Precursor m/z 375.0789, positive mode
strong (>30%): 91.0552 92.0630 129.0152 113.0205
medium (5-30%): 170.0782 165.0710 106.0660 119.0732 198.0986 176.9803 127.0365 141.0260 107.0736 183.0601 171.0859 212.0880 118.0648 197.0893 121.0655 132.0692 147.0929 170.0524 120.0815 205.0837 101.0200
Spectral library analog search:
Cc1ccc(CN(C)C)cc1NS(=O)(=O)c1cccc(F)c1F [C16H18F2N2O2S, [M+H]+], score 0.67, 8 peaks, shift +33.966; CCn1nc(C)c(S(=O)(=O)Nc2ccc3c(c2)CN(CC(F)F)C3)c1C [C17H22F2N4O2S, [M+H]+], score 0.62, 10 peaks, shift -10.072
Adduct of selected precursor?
[M+H]+
What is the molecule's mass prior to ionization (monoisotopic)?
374.0712
Assigned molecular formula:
C16H14F4N2O2S
Precursor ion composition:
C16H15F4N2O2S+
Top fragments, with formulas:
119.0732 C8H9N+; 118.0648 C8H8N+
Which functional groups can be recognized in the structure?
tertiary amine, aniline nitrogen, sulfonamide, benzene ring, aryl fluoride
Enter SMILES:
c12cc(NS(=O)(=O)c3c(F)cccc3F)ccc1CN(CC(F)F)C2
Instrument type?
Bruker timsTOF Pro 2
Collision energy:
60 eV
Collision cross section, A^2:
185.0
